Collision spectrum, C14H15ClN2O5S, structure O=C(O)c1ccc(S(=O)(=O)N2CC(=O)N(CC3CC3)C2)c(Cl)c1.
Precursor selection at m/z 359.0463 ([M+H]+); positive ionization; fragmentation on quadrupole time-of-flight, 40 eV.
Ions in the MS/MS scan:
big peaks (> 30 %) | 84.0811 99.0005 154.9896 218.9517
mid-size peaks (5–30 %) | 85.0402 113.0840 138.9949 182.9956
CCS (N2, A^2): 181.3
